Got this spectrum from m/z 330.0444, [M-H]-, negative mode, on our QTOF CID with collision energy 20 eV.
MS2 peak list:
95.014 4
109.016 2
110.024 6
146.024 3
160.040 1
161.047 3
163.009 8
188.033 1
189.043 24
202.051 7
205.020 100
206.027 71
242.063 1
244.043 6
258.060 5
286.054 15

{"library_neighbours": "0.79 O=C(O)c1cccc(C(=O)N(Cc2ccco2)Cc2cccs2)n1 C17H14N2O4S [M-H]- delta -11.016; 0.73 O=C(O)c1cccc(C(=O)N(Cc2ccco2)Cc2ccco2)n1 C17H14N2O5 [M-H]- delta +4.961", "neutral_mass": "331.0514", "formula": "C16H13NO5S", "precursor_ion": "C16H12NO5S-", "smiles": "O=C(O)c1ccc(C(=O)N(Cc2ccco2)Cc2cccs2)o1"}
